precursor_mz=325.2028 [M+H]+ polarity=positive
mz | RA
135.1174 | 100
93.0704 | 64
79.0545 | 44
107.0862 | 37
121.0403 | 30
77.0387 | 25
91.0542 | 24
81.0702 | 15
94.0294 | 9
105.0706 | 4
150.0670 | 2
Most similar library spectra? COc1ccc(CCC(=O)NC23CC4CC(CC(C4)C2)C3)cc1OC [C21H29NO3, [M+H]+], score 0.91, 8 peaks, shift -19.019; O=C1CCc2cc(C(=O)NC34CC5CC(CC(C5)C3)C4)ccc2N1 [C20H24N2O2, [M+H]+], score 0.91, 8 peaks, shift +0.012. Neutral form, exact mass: 324.1950. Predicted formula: C19H24N4O. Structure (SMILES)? Cc1ncncc1C(=O)N(CCC#N)C12CC3CC(CC(C3)C1)C2. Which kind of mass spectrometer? Bruker timsTOF Pro 2. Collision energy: 60 eV. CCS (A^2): 179.6.
